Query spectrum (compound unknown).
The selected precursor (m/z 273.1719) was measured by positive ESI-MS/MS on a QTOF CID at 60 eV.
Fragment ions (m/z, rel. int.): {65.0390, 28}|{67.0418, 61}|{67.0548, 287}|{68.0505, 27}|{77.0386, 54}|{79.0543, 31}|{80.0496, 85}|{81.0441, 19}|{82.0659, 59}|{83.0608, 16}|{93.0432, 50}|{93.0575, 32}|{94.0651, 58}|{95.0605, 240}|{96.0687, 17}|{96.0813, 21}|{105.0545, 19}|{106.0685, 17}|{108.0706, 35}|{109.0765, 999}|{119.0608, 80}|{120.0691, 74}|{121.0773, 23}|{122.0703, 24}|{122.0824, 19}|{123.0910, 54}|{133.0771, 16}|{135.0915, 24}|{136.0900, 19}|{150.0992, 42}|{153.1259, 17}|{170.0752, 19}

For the [M+H]+ case the neutral comes to 273.1719 - 1.0073 = 272.1646 Da.
11 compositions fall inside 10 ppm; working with C15H20N4O (+3.4 ppm; RDBE 8).
Breaking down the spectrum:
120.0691 C7H8N2+, loss of C8H13N2O
119.0608 C7H7N2+, loss of C8H14N2O
109.0765 C6H9N2+, loss of C9H12N2O
95.0605 C5H7N2+, loss of C10H14N2O
80.0496 C5H6N+, loss of C10H15N3O
67.0548 C5H7+, loss of C10H14N4O
67.0418 C4H5N+, loss of C11H16N3O
Cleaved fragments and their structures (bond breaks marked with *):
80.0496 *C1(C#N)CCC1
67.0548 *CC1(*)CCC1
So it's Cn1ncc2c1CCCN(C(=O)CC1(C#N)CCC1)C2, which fits C15H20N4O.
